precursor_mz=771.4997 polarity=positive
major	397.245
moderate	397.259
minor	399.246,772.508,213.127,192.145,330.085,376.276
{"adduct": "[2M+Na]+", "formula": "C22H34N2O3", "precursor_ion": "C44H68N4NaO6+", "smiles": "CCOc1ccccc1C(CC(C)C)NC(=O)N1CCC2(CCCOC2)C1", "name": "N-[1-(2-ethoxyphenyl)-3-methylbutyl]-7-oxa-2-azaspiro[4.5]decane-2-carboxamide", "instrument": "Bruker timsTOF Pro 2", "collision_energy": "stepped 20/40/60 eV", "ccs": "283.7"}
